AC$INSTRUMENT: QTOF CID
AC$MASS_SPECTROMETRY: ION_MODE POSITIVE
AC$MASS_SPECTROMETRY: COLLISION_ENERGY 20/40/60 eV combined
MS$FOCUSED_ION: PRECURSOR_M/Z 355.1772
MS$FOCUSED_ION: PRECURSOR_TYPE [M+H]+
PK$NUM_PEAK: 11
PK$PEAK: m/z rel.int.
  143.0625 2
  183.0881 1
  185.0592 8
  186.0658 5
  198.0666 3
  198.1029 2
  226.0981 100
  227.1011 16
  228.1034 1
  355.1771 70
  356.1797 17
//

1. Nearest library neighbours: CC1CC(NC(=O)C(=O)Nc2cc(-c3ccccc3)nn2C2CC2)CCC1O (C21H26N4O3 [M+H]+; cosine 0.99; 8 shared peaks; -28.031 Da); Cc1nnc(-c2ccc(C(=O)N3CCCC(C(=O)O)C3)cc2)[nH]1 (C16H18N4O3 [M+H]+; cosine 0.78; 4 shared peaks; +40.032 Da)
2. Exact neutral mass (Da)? 354.1692
3. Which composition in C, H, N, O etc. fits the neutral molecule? C19H22N4O3
4. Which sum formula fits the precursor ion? C19H23N4O3+
5. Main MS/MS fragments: 226.0981 C13H12N3O+, 186.0658 C10H8N3O+
6. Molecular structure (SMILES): O=C(Nc1cc(-c2ccccc2)nn1C1CC1)C(=O)NC1CC(CO)C1
